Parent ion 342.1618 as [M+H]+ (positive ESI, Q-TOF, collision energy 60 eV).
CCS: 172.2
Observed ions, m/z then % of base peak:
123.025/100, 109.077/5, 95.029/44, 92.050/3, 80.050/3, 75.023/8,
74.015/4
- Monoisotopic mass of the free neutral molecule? 341.1540
- Loss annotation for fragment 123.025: C12H17N3O
- Top-ranked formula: C19H20FN3O2
- Equivalents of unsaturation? 11
- What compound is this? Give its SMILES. O=C(NCc1cccnc1)C1CCN(C(=O)c2ccccc2F)CC1
